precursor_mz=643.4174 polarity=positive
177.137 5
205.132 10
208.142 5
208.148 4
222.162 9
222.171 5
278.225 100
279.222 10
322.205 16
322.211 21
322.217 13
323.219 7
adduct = [2M+H]+
formula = C17H27N3O3
fragments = 322.211 C17H28N3O3+, 278.225 C16H28N3O+, 222.162 C12H20N3O+, 205.132 C12H17N2O+
smiles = CC(C)Cn1ncc(NC(=O)C2(C(=O)O)CCCC2)c1C(C)C
instrument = Bruker timsTOF Pro 2
collision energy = 60 eV
ccs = 257.4
